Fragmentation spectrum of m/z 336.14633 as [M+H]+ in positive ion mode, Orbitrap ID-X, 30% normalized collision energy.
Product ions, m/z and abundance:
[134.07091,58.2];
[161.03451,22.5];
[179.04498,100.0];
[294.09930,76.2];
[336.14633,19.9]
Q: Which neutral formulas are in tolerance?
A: C12H23Cl2N7 (-0.4 ppm), C18H17N5O2 (+2.5 ppm), C18H25NOS2 (+3.9 ppm), C12H19F2N5O4 (-4.3 ppm); 24 CHNOPSFCl formulas within 5 ppm
Q: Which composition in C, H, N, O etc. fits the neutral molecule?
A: C18H17N5O2
Q: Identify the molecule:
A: 5-(furan-2-yl)-N-[1-(propan-2-yl)-1H-indazol-6-yl]-1H-pyrazole-3-carboxamide
Q: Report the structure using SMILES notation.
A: CC(C)n1ncc2ccc(NC(=O)c3cc(-c4ccco4)[nH]n3)cc21
